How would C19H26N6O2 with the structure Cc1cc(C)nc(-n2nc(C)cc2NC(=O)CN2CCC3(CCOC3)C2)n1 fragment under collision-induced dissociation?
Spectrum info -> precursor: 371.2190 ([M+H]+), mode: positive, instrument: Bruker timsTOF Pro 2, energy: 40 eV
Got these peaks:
#mz	int	ion
97.0660	0.30	C6H9O+
140.1078	1.00	C8H14NO+
204.1251	0.22	C10H14N5+
216.1253	0.05	C11H14N5+
Ion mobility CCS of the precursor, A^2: 190.4
